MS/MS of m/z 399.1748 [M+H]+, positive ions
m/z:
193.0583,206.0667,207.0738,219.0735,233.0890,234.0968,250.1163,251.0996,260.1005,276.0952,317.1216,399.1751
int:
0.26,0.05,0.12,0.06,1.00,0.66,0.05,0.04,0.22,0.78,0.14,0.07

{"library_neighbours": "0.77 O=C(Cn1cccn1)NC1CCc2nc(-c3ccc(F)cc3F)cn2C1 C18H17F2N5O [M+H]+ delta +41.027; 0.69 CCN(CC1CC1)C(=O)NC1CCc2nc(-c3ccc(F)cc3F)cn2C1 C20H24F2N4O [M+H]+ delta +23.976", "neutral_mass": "398.1667", "formula": "C20H20F2N6O", "fragments": "276.0952 C14H12F2N3O+, 234.0968 C13H12F2N2+, 233.0890 C13H11F2N2+", "smiles": "n1c(-c2ccc(F)cc2F)cn2c1CCC(NC(=O)c1cn(C3CCC3)nn1)C2", "instrument": "Bruker timsTOF Pro 2", "collision_energy": "40 eV", "ccs": "202.4"}
